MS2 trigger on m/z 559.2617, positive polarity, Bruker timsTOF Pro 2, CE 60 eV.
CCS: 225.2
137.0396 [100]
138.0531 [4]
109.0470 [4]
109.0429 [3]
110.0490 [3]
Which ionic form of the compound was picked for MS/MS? [2M+H]+
Give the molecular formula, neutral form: C15H18FNO3
Molecular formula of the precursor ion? C30H37F2N2O6+
Sum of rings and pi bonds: 7
Best-matching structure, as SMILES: Cc1cc(F)ccc1C(=O)N1CCCC(C)C1C(=O)O
